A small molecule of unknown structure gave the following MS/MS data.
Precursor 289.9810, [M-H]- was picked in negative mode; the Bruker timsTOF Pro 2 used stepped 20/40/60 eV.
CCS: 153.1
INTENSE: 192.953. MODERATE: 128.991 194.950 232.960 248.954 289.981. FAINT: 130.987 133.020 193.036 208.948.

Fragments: 192.953 C6H3ClFO2S-, 128.991 C6H3ClF-
Formula: C9H7ClFN3O3S
Smiles: Cc1nonc1NS(=O)(=O)c1ccc(F)cc1Cl
